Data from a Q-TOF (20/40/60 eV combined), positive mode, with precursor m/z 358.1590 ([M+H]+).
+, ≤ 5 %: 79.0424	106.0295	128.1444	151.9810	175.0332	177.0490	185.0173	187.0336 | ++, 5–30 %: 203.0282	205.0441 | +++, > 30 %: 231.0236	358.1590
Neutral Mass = 357.1511
Precursor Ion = C19H24N3O2S+
Fragments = 205.0441 C10H9N2OS+, 203.0282 C10H7N2OS+, 151.9810 C6H2NO2S+
Formula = C19H23N3O2S
Rdbe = 10
Groups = amide, pyridine, thiophene
Smiles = CCC1CCC(NC(=O)c2sccc2NC(=O)c2ccncc2)CC1
Name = N-{2-[(4-ethylcyclohexyl)carbamoyl]thiophen-3-yl}pyridine-4-carboxamide
